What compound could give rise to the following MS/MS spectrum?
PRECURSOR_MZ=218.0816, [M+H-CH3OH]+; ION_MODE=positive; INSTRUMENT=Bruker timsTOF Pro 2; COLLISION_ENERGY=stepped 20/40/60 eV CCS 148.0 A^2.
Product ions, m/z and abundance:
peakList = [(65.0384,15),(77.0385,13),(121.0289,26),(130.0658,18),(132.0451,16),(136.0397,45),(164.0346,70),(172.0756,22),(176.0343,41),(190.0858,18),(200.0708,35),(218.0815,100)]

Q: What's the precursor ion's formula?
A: C12H12NO3+
Q: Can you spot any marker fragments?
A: 77.0385 = phenyl
Q: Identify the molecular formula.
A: C13H15NO4
Q: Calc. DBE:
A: 7
Q: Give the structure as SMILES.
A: COC(C(=O)Nc1cccc(C(=O)O)c1)C1CC1
